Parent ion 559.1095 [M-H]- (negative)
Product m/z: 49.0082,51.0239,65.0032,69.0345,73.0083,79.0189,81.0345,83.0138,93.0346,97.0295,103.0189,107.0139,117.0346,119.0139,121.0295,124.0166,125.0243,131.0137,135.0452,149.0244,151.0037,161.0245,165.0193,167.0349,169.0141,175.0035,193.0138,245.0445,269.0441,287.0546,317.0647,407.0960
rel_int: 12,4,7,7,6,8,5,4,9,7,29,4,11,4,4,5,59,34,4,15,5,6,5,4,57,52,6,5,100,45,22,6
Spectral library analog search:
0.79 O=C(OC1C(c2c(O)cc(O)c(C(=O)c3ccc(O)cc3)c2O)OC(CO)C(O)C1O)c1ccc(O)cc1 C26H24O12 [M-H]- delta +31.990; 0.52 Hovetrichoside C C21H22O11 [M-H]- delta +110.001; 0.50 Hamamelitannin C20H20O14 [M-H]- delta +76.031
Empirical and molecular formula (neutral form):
C26H24O14
RDBE:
15
How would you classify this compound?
Organic oxygen compounds > Organooxygen compounds > Carbohydrates and carbohydrate conjugates
Suggested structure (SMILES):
c1(C(=O)c2ccc(O)cc2)c(O)cc(O)c(C2OC(CO)C(O)C(O)C2OC(=O)c2cc(O)c(O)c(O)c2)c1O
Which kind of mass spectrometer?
Orbitrap ID-X, MSn scans merged into one pseudo-MS2
Which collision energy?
merged NCE 20/30/40/60
